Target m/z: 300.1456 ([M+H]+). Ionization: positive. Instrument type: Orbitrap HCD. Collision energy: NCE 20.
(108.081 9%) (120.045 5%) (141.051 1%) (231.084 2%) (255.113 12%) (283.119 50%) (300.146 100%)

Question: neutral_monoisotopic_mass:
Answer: 299.1382
Question: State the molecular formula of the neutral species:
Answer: C15H17N5O2
Question: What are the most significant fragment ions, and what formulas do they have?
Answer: 283.119 C15H15N4O2+; 120.045 C7H6NO+
Question: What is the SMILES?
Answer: Cn1nnc2c1CC(C(=O)Nc1ccc(C(N)=O)cc1)CC2
